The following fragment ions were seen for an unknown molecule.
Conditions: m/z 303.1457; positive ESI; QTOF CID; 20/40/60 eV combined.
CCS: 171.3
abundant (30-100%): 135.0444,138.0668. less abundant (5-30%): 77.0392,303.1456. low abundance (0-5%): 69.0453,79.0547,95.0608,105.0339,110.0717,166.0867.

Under [M+H]+, neutral M equals 303.1457 - 1.0073 = 302.1384 Da.
With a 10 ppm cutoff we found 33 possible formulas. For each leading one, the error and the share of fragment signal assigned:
C15H18N4O3 +1.8 ppm, 100%
C12H19FN4O4 -2.0 ppm, 100%
C13H23N2O4P -3.7 ppm, 100%
C10H19ClN8O +4.6 ppm, 100%
Equal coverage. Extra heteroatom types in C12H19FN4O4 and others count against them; C15H18N4O3 stands (+1.8 ppm, RDBE 9).
Annotated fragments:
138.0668 C6H8N3O+, loss of C9H11NO2
135.0444 C8H7O2+, loss of C7H12N4O; methylenedioxybenzyl or methoxybenzoyl
110.0717 C5H8N3+, loss of C10H11NO3
77.0392 C6H5+, loss of C9H14N4O3; phenyl
Compound: Cc1cc(NC(=O)N(C)Cc2ccc3c(c2)OCO3)n(C)n1; Formula: C15H18N4O3
